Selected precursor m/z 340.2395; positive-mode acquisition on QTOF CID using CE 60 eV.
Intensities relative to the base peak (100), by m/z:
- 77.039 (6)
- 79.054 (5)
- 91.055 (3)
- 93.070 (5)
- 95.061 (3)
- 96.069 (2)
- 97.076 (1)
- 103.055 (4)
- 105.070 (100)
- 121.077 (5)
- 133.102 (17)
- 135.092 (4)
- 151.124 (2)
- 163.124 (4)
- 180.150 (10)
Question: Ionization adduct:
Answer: [M+H]+
Question: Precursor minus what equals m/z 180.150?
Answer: C11H12O
Question: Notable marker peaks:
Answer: 77.039 = phenyl
Question: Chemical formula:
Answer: C21H29N3O
Question: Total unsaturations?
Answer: 9
Question: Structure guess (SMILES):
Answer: Cc1ccccc1C(C)(C)C(=O)N1CCCC(Cc2nccn2C)C1
